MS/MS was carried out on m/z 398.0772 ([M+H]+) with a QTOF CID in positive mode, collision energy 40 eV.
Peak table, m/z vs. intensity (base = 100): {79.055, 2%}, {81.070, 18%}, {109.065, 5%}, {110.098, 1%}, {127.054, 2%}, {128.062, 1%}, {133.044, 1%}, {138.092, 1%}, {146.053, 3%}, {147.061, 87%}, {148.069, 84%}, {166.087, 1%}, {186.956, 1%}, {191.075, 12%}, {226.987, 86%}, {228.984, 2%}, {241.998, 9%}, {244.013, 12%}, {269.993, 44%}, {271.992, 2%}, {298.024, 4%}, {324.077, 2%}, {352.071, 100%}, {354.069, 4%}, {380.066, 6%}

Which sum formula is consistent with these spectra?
C18H21BrFNO3
Deduced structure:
c1c(Br)cc(F)cc1C1CCCN1C(=O)C1CCC(C(=O)O)CC1
